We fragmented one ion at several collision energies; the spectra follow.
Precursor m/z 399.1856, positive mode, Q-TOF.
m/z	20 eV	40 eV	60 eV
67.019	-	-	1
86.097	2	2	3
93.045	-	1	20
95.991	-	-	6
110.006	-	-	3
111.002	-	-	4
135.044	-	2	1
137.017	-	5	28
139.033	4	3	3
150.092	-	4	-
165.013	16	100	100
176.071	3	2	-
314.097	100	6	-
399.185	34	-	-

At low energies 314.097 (C16H16N3O2S+) dominates the spectrum; 165.013 (C7H5N2OS+) does so at high energies.
ADDUCT: [M+H]+
FRAGMENTS: 314.097 C16H16N3O2S+, 165.013 C7H5N2OS+, 137.017 C6H5N2S+
FORMULA: C21H26N4O2S
SMILES: COc1ccccc1C(CNC(=O)c1sc2nccn2c1C)N1CCCCC1
